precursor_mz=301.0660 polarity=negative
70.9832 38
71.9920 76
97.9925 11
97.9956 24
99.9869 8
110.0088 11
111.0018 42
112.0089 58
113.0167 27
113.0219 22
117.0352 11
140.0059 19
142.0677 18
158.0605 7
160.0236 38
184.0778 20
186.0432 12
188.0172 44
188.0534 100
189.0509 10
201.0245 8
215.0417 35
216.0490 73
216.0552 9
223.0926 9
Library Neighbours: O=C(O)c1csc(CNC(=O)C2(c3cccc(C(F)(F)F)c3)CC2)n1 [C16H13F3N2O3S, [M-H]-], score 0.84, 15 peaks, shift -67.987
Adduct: [M-H]-
Neutral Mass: 302.0725
Formula: C15H14N2O3S
Groups: carboxylic acid, amide, benzene ring, thiazole
Smiles: O=C(O)c1csc(CNC(=O)C2(c3ccccc3)CC2)n1
Instrument: Bruker timsTOF Pro 2
Collision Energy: 40 eV
Ccs: 172.8
